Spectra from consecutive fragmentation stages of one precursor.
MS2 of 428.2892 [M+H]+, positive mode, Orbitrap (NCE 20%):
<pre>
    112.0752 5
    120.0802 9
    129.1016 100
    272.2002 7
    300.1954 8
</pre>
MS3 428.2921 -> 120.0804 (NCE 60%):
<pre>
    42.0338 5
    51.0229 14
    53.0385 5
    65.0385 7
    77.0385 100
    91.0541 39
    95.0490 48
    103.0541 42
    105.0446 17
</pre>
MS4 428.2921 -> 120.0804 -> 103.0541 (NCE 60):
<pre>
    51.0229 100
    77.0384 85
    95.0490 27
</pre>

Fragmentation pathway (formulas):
C25H38N3O3+ -(C17H28N2O3)-> C8H10N+ -(H3N)-> C8H7+
Formula: C25H37N3O3
Smiles: CC(C)C1CCC(C(=O)NC(Cc2ccccc2)C(=O)N2CCC(C(N)=O)CC2)CC1
